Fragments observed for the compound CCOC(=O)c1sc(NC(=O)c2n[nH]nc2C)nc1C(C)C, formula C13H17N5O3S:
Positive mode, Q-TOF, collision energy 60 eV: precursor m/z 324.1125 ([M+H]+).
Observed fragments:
> 99.0267 47
> 110.0354 63 [C4H4N3O+]
> 112.0218 44 [C5H6NS+]
> 113.0294 36 [C5H7NS+]
> 127.0333 34 [C5H7N2S+]
> 128.0406 27 [C5H8N2S+]
> 139.0328 38 [C6H7N2S+]
> 153.0122 38 [C6H5N2OS+]
> 157.0198 37
> 172.0358 100
> 183.0228 28 [C7H7N2O2S+]
> 187.0540 46 [C7H11N2O2S+]
